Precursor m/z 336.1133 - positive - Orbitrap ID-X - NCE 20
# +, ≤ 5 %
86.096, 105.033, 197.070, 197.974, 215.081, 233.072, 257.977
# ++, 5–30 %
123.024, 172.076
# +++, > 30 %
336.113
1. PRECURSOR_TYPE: [M+H]+
2. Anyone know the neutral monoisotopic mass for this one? 335.1070
3. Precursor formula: C19H15FN3O2+
4. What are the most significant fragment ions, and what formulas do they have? 172.076 C11H10NO+
5. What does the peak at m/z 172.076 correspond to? C11H10NO+
6. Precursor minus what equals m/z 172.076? C8H5FN2O
7. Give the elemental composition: C19H14FN3O2
8. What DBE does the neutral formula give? 14
9. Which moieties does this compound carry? benzene ring, aryl fluoride
10. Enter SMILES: o1nc(Cc2nc(-c3ccccc3)oc2C)nc1-c1cccc(F)c1
